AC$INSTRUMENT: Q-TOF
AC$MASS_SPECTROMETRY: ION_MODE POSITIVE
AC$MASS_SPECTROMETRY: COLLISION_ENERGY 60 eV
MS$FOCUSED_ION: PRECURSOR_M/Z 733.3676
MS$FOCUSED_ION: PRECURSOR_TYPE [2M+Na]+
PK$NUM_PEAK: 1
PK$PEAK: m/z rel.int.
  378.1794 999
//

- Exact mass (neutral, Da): 355.1896
- Molecular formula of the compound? C20H25N3O3
- Peak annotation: 378.1794 C20H25N3NaO3+
